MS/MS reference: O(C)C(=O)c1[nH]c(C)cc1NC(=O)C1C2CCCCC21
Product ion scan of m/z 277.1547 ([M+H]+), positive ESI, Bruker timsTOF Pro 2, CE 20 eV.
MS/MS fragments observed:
m/z, intensidad, asignación
79.055, 9, C6H7+
95.086, 21, C7H11+
123.081, 100, C8H11O+
155.082, 3, C7H11N2O2+
165.067, 4, C8H9N2O2+
245.129, 10, C14H17N2O2+
259.146, 3, C15H19N2O2+
277.155, 6, C15H21N2O3+
CCS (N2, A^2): 169.6
